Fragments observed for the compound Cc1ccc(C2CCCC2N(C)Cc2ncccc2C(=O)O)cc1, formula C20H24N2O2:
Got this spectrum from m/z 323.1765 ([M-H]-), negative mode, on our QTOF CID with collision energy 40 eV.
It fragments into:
mzs <- c(78.036, 92.051, 119.061, 157.104)
intensities <- c(4.2, 100.0, 16.9, 7.9)
CCS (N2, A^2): 180.8
